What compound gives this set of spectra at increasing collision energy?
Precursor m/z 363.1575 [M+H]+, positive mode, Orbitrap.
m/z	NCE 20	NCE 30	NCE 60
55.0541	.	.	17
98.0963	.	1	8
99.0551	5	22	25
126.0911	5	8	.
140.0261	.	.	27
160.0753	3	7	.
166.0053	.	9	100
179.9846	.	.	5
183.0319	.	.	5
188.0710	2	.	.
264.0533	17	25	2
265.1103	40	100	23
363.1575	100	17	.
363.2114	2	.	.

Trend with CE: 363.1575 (C18H24ClN4O2+) dominant early, 166.0053 (C8H5ClNO+) dominant late.
1. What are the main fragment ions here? 265.1103 C14H18ClN2O+, 264.0533 C12H11ClN3O2+, 166.0053 C8H5ClNO+, 140.0261 C7H7ClN+, 99.0551 C4H7N2O+, 55.0541 C4H7+
2. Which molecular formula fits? C18H23ClN4O2
3. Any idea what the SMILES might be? C1(C)CCCCN1C(=O)c1ccc(NCc2nnc(CC)o2)cc1Cl
